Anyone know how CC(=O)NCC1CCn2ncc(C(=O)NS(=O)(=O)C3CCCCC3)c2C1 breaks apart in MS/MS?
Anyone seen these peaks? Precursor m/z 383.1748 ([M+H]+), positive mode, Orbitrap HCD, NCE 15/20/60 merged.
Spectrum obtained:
strong (>30%): 238.1188 202.0975 [C11H12N3O+] 220.1082 [C11H14N3O2+] 161.0710 [C9H9N2O+]
medium (5-30%): 145.0761 [C9H9N2+] 55.0542 [C4H7+] 173.0712 [C10H9N2O+]
weak (<5%): 131.0604 [C8H7N2+] 133.0761 [C8H9N2+] 174.0665 [C9H8N3O+] 174.1027 [C10H12N3+]
